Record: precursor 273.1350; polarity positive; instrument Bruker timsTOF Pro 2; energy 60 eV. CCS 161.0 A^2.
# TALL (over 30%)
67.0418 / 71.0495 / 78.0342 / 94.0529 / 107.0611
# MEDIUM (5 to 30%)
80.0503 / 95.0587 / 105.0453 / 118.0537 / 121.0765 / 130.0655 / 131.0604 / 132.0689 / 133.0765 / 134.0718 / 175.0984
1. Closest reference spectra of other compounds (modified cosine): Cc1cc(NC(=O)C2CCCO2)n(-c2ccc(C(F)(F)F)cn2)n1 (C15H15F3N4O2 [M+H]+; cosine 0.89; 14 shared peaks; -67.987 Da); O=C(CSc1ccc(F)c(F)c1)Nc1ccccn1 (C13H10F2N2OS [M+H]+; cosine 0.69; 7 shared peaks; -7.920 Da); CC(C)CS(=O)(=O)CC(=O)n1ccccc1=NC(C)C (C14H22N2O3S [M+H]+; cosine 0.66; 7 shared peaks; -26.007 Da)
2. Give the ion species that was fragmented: [M+H]+
3. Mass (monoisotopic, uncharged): 272.1273
4. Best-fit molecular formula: C14H16N4O2
5. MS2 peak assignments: 175.0984 C9H11N4+; 134.0718 C7H8N3+; 78.0342 C5H4N+; 71.0495 C4H7O+; 67.0418 C4H5N+
6. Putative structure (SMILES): Cc1cc(NC(=O)C2CCCO2)n(-c2ccccn2)n1
